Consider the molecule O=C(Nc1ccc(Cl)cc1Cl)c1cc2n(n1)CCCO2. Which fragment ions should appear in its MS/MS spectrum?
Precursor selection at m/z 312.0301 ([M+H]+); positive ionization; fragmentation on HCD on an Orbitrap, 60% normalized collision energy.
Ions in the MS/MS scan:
68.0130 [7] 93.0447 [4] [C5H5N2+] 95.0239 [7] [C4H3N2O+] 151.0502 [17] [C7H7N2O2+] 169.0608 [100]
